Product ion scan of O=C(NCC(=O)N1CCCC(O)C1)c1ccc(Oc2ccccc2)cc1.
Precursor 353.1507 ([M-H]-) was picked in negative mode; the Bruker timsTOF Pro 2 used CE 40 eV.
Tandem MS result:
283.1092;17 252.0676;95 224.0714;24 208.0767;100 175.0269;27 169.0657;35 131.0378;30 93.0346;32
Collision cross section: 193.5
